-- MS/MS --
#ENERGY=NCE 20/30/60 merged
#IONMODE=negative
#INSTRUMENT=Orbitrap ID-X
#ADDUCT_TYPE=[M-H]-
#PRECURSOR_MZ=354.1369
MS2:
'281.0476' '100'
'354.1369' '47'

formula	C20H22ClN3O
class	Organoheterocyclic compounds > Quinolines and derivatives > Aminoquinolines and derivatives
name	amodiaquine
smiles	CCN(CC)Cc1cc(Nc2ccnc3cc(Cl)ccc23)ccc1O
